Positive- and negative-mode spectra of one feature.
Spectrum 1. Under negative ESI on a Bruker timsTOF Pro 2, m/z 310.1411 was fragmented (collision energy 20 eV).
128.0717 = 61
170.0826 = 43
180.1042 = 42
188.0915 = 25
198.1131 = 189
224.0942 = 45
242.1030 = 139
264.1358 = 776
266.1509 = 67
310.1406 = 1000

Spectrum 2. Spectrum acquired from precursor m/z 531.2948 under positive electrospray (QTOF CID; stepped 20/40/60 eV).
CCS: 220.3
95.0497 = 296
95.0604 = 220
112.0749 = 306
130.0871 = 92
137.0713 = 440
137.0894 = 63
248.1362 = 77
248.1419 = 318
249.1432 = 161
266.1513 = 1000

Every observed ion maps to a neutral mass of 265.1429 from 310.1411 as [M+HCOO]-, 265.1438 from 531.2948 as [2M+H]+.
- Molecular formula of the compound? C13H19N3O3
- Fragment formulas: from the [2M+H]+ precursor, 266.1513 C13H20N3O3+, 137.0713 C7H9N2O+, 112.0749 C6H10NO+, 95.0604 C5H7N2+, 95.0497 C6H7O+
- Suggested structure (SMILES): C1CCC(NC(=O)CCc2cnn(C)c2)C1C(=O)O
